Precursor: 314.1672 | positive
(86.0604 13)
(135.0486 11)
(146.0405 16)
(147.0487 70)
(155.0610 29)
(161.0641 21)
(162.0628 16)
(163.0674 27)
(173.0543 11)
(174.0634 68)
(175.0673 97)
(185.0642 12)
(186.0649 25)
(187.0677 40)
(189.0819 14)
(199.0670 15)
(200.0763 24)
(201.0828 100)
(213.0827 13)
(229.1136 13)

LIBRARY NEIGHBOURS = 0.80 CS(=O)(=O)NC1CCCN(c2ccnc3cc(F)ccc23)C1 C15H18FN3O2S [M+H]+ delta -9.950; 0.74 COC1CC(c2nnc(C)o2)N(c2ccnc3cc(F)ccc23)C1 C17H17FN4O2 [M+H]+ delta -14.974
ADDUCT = [M+H]+
CANDIDATE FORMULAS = C9H23N5O7 (+0.6 ppm), C18H20FN3O (+2.8 ppm), C10H19N9O3 (-3.7 ppm); 27 CHNOPSFCl formulas within 10 ppm
FORMULA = C18H20FN3O
FRAGMENTS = 201.0828 C12H10FN2+, 175.0673 C10H8FN2+, 147.0487 C9H6FN+
SMILES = C1CCN(c2ccnc3cc(F)ccc23)CC1N1CCCC1=O
INSTRUMENT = Bruker timsTOF Pro 2
COLLISION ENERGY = 60 eV
CCS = 171.3
